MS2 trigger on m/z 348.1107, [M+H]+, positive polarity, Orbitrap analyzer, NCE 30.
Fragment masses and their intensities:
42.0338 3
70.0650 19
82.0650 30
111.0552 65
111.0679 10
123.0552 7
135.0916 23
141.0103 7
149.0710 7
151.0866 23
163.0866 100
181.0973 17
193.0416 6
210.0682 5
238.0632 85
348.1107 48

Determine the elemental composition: C17H18ClN3O3
Peak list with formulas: 238.0632 C12H13ClNO2+; 163.0866 C9H11N2O+; 151.0866 C8H11N2O+; 135.0916 C8H11N2+; 111.0679 C6H9NO+; 111.0552 C5H7N2O+; 82.0650 C5H8N+; 70.0650 C4H8N+
Which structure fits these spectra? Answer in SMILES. Cc1ccc(=O)n(CC2CN(C(=O)COc3cccc(Cl)c3)C2)n1
